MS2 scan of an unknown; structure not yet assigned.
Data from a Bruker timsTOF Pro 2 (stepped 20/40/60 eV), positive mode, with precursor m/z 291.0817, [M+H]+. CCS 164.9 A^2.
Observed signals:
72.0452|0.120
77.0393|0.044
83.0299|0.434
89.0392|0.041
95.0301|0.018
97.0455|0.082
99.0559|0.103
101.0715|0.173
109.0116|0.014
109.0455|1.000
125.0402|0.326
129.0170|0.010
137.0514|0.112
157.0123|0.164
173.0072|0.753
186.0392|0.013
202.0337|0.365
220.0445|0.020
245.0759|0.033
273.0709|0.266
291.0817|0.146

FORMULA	C11H15FN2O4S
NAME	2-(2-fluoro-4-methylbenzenesulfonamido)-N-(2-hydroxyethyl)acetamide
SMILES	Cc1ccc(S(=O)(=O)NCC(=O)NCCO)c(F)c1
